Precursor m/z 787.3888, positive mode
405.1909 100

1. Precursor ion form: [2M+Na]+
2. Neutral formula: C21H26N4O3
3. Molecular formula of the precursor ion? C42H52N8NaO6+
4. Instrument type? Bruker timsTOF Pro 2
5. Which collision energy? 20/40/60 eV combined
6. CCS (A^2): 287.8
